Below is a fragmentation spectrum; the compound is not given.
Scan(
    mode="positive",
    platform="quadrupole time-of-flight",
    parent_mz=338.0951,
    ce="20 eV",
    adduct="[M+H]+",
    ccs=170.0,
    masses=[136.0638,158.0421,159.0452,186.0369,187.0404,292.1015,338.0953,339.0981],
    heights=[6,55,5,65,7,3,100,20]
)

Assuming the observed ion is [M+H]+, M is 338.0951 - 1.0073 = 337.0878 Da.
Taking C15H13F2N3O4 from the 86 candidates at 10 ppm (+1.2 ppm error, RDBE 10).
Here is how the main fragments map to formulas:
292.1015 C15H14F2N2O2+, loss of a nitro radical (NO2)
186.0369 C8H6F2NO2+, loss of C7H8N2O2
158.0421 C7H6F2NO+, loss of C8H8N2O3
Fragment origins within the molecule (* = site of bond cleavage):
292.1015 *c1ccc(N(C)C(=O)c2cc(OCC(F)F)ccn2)cc1
186.0369 *C(=O)c1cc(OCC(F)F)ccn1
158.0421 *c1cc(OCC(F)F)ccn1
Candidate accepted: CN(C(=O)c1cc(OCC(F)F)ccn1)c1ccc([N+](=O)[O-])cc1, C15H13F2N3O4.
